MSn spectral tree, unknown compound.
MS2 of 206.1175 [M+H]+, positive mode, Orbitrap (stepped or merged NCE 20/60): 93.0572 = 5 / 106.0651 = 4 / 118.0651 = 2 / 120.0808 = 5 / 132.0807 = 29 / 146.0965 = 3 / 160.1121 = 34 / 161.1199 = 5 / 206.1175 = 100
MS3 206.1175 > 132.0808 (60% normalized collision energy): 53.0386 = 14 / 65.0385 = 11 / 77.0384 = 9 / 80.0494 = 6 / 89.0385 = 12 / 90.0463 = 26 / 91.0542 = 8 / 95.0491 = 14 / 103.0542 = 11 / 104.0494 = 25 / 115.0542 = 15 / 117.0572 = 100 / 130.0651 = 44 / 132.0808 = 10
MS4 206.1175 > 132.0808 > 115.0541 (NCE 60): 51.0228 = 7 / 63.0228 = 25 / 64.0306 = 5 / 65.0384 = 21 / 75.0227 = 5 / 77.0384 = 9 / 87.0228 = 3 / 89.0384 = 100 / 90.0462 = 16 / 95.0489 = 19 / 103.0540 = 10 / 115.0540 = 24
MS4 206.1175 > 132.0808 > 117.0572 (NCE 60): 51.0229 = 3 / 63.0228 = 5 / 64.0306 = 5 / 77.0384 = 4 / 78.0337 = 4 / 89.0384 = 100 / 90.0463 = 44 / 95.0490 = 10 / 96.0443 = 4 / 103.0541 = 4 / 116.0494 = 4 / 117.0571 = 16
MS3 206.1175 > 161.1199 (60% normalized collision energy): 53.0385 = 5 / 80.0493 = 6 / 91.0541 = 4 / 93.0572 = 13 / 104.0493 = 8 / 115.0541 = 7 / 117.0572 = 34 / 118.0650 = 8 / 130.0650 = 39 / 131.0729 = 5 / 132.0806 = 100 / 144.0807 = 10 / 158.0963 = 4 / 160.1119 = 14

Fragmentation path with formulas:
C12H16NO2+ -(C3H6O2)-> C9H10N+ -(H3N)-> C9H7+
C12H16NO2+ -(C3H6O2)-> C9H10N+ -(CH3)-> C8H7N+
C12H16NO2+ -(CHO2)-> C11H15N+
formula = C12H15NO2
smiles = C1CCCCC1(C(=O)O)c1cccnc1
